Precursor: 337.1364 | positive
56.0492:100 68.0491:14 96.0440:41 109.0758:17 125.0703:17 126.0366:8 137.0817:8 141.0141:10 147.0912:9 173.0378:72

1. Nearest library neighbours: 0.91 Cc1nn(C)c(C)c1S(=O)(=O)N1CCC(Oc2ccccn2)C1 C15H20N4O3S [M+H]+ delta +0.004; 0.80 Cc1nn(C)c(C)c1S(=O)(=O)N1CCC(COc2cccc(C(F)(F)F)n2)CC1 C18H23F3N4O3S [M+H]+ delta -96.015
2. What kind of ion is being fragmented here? [M+H]+
3. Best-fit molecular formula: C20H20N2OS
4. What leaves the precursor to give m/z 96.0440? C15H15NS
5. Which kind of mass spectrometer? Orbitrap ID-X
6. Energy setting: NCE 60%
